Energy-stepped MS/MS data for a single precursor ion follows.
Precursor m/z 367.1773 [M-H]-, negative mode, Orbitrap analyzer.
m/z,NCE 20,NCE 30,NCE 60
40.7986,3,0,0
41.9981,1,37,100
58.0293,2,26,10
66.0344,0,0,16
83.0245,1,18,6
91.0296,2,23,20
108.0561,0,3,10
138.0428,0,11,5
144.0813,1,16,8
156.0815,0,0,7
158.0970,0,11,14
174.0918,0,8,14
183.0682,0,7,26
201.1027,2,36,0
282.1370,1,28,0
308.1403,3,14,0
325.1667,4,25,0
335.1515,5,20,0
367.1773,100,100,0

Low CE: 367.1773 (C20H23N4O3-) most intense. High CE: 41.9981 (CNO-) most intense.
Provide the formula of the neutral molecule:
C20H24N4O3
Translate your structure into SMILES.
CCc1cccc2c(CC(=O)N3CC(OC)CC3c3nnc(C)o3)c[nH]c12
